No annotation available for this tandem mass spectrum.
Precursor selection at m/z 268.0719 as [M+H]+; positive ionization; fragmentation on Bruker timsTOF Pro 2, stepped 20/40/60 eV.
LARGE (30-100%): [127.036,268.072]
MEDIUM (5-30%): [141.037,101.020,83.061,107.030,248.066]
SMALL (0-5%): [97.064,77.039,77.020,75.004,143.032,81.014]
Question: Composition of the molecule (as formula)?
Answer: C12H11F2N3S
Question: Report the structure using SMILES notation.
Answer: Cc1cc(N)nc(SCc2cccc(F)c2F)n1
